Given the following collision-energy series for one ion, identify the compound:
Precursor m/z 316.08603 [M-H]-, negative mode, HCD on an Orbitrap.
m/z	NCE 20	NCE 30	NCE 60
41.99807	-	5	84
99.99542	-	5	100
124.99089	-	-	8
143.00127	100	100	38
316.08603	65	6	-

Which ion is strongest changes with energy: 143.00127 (C5H4ClN2O-) at the low end, 99.99542 (C4H3ClN-) at the high end.
Q: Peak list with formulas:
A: 143.00127 C5H4ClN2O-, 99.99542 C4H3ClN-, 41.99807 CNO-
Q: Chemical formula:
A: C16H16ClN3O2
Q: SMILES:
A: c1ccccc1C1NC(=O)CCC1NC(=O)c1cc(Cl)c[nH]1
